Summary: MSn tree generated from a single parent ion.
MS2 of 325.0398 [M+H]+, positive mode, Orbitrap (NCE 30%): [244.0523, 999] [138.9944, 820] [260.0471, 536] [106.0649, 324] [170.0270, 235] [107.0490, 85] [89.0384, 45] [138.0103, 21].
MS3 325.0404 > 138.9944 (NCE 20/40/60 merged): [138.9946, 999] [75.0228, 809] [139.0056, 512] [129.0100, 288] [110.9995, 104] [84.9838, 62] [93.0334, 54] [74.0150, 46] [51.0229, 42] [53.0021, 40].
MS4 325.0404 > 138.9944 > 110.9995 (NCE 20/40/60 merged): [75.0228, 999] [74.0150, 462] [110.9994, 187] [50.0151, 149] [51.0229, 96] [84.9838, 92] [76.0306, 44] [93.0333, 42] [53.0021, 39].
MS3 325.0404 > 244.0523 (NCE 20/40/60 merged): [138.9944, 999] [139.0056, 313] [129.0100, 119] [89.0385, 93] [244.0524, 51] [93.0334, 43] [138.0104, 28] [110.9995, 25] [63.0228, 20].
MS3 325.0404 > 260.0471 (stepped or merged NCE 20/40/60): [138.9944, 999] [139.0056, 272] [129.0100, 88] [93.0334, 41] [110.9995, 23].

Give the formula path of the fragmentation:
C14H14ClN2O3S+ -(C7H10N2O2S)-> C7H4ClO+ -(CO)-> C6H4Cl+
C14H14ClN2O3S+ -(H3NO2S)-> C14H11ClNO+
So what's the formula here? C14H13ClN2O3S. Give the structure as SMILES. NS(=O)(=O)c1ccc(CNC(=O)c2ccccc2Cl)cc1.
